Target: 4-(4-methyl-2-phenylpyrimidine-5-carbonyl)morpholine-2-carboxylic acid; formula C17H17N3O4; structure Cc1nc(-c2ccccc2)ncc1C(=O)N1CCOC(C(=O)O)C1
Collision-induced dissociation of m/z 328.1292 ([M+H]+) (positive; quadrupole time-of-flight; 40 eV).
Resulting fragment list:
M/Z | Intensity | label
66.035 | 4 | C4H4N+
94.029 | 65 | C5H4NO+
95.061 | 26 | C5H7N2+
96.045 | 4 | C5H6NO+
104.050 | 5 | 
142.065 | 8 | 
169.076 | 14 | C11H9N2+
197.071 | 100 | C12H9N2O+
199.087 | 27 | C12H11N2O+
234.026 | 7 | 
300.136 | 3 | C16H18N3O3+
328.130 | 3 | C17H18N3O4+
